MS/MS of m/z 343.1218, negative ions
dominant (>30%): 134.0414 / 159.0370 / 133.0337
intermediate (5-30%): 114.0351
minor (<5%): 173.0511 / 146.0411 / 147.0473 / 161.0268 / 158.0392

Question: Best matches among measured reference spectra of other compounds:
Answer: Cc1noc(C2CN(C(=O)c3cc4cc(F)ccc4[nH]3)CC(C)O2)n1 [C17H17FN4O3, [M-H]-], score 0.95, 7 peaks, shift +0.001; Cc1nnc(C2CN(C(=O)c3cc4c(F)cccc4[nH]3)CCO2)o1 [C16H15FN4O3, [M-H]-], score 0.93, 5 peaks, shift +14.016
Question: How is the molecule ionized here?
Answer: [M-H]-
Question: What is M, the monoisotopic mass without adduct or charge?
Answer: 344.1285
Question: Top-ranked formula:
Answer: C17H17FN4O3
Question: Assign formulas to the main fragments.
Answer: 159.0370 C9H4FN2-; 134.0414 C8H5FN-; 133.0337 C8H4FN-
Question: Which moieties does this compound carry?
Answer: amide, benzene ring, indole, morpholine, aryl fluoride
Question: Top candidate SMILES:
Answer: Cc1noc(C2CN(C(=O)c3cc4c(F)cccc4[nH]3)CC(C)O2)n1
Question: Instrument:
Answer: Bruker timsTOF Pro 2
Question: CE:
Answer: 60 eV
Question: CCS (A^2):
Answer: 185.3
